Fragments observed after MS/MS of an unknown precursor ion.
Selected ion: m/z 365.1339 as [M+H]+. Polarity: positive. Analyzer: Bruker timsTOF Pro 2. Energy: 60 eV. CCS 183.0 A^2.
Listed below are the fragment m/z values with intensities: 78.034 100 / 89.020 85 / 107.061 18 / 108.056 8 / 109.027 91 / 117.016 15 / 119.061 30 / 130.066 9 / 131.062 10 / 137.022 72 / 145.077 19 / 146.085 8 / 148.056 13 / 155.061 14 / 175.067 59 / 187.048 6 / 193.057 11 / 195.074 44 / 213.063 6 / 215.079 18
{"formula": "C16H15F3N6O", "smiles": "c1cccnc1N1CCC(c2nc(-c3cnn(C)c3)no2)(C(F)(F)F)C1"}
